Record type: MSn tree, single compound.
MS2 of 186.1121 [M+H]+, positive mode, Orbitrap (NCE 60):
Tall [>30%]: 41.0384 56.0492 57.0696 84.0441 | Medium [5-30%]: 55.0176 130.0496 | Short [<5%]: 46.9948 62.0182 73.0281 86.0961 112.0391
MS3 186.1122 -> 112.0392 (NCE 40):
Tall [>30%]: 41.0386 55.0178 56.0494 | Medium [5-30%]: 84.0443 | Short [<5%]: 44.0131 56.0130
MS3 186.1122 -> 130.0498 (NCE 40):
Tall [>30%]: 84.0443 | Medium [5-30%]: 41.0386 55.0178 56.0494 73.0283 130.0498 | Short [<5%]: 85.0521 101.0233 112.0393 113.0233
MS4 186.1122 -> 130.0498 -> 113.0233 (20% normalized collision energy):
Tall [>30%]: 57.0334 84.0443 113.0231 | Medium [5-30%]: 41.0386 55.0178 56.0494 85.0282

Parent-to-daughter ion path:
C9H16NO3+ -(C4H10O)-> C5H6NO2+
C9H16NO3+ -(C4H8)-> C5H8NO3+ -(H3N)-> C5H5O3+
- Determine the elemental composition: C9H15NO3
- Report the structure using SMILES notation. CC(C)CN1CC(C(=O)O)CC1=O
